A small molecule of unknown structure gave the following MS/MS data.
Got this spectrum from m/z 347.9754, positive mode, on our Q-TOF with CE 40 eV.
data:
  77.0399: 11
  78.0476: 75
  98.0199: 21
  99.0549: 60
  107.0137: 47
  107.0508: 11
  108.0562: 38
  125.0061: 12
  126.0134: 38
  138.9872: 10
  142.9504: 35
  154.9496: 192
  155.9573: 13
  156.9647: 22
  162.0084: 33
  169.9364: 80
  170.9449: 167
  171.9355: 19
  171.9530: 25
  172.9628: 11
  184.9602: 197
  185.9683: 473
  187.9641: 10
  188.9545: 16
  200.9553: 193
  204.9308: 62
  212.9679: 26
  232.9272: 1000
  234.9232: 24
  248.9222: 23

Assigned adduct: [M+H]+. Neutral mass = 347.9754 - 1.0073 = 346.9681 Da.
Elemental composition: C9H10BrN5O3S, -1.9 ppm, RDBE 7.
Main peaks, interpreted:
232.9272 C7H6BrO2S+, loss of C2H5N5O
184.9602 C7H6BrO+, loss of C2H5N5O2S
170.9449 C6H4BrO+, loss of C3H7N5O2S
154.9496 C6H4Br+, loss of C3H7N5O3S
78.0476 C6H6+, loss of C3H5BrN5O3S
Matched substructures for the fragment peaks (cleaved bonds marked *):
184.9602 *c1ccc(OC)c(Br)c1
170.9449 *Oc1ccc(*)cc1Br
154.9496 *c1ccc(*)c(Br)c1
Identified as 3-bromo-4-methoxy-N-(2-methyl-2H-1,2,3,4-tetrazol-5-yl)benzene-1-sulfonamide (C9H10BrN5O3S); SMILES: COc1ccc(S(=O)(=O)Nc2nnn(C)n2)cc1Br
